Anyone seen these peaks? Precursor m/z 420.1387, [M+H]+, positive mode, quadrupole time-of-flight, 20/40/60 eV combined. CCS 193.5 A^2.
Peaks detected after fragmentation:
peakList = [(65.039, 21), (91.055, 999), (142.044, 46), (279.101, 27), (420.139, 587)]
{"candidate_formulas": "C23H21N3O3S (+2.5 ppm), C19H25F3NO2PS (+4.4 ppm), C19H30ClNO3S2 (-9.9 ppm); 183 CHNOPSFCl formulas within 10 ppm", "formula": "C23H21N3O3S", "groups": "phenol; thioether; benzene ring", "smiles": "c1cccc(Cn2c(SCc3cc(=O)oc4c(C)c(O)ccc34)nnc2C2CC2)c1"}
